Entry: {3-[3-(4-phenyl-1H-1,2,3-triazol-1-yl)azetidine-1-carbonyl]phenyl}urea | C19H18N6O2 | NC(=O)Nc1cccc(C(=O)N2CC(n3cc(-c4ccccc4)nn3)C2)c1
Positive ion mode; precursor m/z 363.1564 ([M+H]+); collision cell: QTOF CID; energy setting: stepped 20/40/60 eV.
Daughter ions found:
dominant (>30%) | 146.024 [C8H4NO2+]	163.051 [C8H7N2O2+]
intermediate (5-30%) | 90.034 [C6H4N+]	92.050 [C6H6N+]	118.029 [C7H4NO+]	120.045 [C7H6NO+]	320.151 [C18H18N5O+]	363.157 [C19H19N6O2+]
CCS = 181.7
